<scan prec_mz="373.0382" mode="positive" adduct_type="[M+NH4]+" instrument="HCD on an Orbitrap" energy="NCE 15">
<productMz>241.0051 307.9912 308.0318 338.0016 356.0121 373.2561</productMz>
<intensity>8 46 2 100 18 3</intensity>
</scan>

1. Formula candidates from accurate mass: C12H15Cl2NO5S (-1.2 ppm), C11H4ClF2N7O3 (+3.2 ppm), C10H13NO9S2 (+3.4 ppm), C13H10ClN3O5S (+4.0 ppm), C9H16Cl2FNO6S (-4.4 ppm); 62 CHNOPSFCl formulas within 5 ppm
2. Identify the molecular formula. C12H15Cl2NO5S
3. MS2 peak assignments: 356.0121 C12H16Cl2NO5S+, 338.0016 C12H14Cl2NO4S+, 307.9912 C11H12Cl2NO3S+
4. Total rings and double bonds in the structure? 5
5. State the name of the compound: thiamphenicol
6. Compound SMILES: CS(=O)(=O)c1ccc(C(O)C(CO)NC(=O)C(Cl)Cl)cc1
